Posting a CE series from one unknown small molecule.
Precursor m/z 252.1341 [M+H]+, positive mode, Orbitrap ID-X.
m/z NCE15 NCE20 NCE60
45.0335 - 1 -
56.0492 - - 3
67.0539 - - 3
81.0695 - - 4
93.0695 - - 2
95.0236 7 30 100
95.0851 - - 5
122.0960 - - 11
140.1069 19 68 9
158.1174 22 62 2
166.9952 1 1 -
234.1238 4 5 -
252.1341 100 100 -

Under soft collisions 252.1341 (C12H18N3O3+) leads; under hard collisions 95.0236 (C4H3N2O+) leads.
Annotate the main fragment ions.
158.1174 C8H16NO2+, 140.1069 C8H14NO+, 122.0960 C8H12N+, 95.0236 C4H3N2O+
Elemental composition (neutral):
C12H17N3O3
Identify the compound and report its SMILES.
C(=O)(O)CCC1CCN(C(=O)c2cn[nH]c2)CC1
